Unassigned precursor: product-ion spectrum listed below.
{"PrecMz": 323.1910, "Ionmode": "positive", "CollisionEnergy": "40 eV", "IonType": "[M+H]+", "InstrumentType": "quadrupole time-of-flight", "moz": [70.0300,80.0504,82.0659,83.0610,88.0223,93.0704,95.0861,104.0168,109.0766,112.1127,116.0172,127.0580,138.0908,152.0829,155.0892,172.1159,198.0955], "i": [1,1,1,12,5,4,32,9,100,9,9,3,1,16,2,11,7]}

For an [M+H]+ ion, the uncharged species has mass 323.1910 - 1.0073 = 322.1837 Da.
A 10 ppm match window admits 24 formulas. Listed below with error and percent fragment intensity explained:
C13H27FN4O2S -0.5 ppm, 92%
C14H31N2O2PS -2.1 ppm, 99%
C16H26N4OS +3.1 ppm, 99%
C9H23FN10S +7.9 ppm, 81%
C13H22N8O2 -8.8 ppm, 79%
Coverage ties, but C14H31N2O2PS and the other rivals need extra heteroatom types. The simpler C16H26N4OS is right (+3.1 ppm; RDBE 6).
Subformula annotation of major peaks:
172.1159 C9H18NS+, loss of C7H9N3O
152.0829 C7H10N3O+, loss of C9H17NS
112.1127 C7H14N+, loss of C9H13N3OS
109.0766 C6H9N2+, loss of C10H18N2OS
104.0168 C3H6NOS+, loss of C13H21N3
95.0861 C7H11+, loss of C9H16N4OS
83.0610 C4H7N2+, loss of C12H20N2OS
The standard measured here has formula C16H26N4OS and structure CC(NC(=O)N1CCSC2(CCCCC2)C1)c1cnn(C)c1.
